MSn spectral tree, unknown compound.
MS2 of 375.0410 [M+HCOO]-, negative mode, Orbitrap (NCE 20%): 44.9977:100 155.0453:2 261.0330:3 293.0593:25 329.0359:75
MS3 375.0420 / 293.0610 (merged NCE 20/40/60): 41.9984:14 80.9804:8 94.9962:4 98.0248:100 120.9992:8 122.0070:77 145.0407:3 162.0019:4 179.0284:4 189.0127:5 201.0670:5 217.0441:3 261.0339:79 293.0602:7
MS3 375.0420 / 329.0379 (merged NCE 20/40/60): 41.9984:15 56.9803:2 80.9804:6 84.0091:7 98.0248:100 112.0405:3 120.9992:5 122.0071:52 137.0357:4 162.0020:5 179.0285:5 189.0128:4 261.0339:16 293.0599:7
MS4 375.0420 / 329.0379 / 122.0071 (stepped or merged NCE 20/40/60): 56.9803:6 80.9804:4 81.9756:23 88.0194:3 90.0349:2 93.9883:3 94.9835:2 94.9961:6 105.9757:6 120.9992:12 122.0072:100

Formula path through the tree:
C14H16ClN2O6S-, minus CH3ClO2 gives C13H13N2O4S-
C14H16ClN2O6S-, minus CH2O2 gives C13H14ClN2O4S-, minus C7H10ClNO4 gives C6H4NS-
Question: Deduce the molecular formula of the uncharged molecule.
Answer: C13H15ClN2O4S
Question: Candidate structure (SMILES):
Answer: COC(CNC(=O)CN1C(=O)CCC1=O)c1ccc(Cl)s1
